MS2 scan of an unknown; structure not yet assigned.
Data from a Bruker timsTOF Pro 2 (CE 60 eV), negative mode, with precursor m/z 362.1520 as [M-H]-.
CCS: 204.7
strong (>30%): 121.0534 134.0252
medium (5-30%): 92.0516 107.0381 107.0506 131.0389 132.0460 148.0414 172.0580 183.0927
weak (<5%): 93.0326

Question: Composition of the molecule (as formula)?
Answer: C21H21N3O3
Question: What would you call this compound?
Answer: (2S,3S)-N-(4-hydroxy-3-methylphenyl)-2-(1-phenyl-1H-pyrazol-4-yl)oxolane-3-carboxamide
Question: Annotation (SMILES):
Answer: Cc1cc(NC(=O)C2CCOC2c2cnn(-c3ccccc3)c2)ccc1O
